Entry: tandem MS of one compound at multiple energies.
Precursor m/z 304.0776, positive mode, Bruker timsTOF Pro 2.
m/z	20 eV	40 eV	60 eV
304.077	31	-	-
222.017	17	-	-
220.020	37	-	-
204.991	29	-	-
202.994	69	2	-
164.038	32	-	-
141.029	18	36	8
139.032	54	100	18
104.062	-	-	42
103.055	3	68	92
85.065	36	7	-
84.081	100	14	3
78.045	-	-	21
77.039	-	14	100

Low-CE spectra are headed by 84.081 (C5H10N+); high-CE spectra are headed by 77.039 (C6H5+).
Adduct: [M+H]+
Fragments: 220.020 C8H11ClNO2S+; 202.994 C8H8ClO2S+; 164.038 C5H10NO3S+; 139.032 C8H8Cl+; 104.062 C8H8+; 103.055 C8H7+; 85.065 C5H9O+; 84.081 C5H10N+
Formula: C13H18ClNO3S
Smiles: Cc1cc(S(=O)(=O)NCC2CCCO2)c(C)cc1Cl
